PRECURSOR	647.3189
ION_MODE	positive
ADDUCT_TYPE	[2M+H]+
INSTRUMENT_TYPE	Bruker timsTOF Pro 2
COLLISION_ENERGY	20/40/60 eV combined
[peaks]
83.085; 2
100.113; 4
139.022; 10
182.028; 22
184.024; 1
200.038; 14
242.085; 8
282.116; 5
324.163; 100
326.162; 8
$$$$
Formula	C17H25NO3S
Groups	amide, sulfone, benzene ring
Name	N-[(1-methylcyclobutyl)methyl]-2-[4-(propane-2-sulfonyl)phenyl]acetamide
Smiles	CC(C)S(=O)(=O)c1ccc(CC(=O)NCC2(C)CCC2)cc1
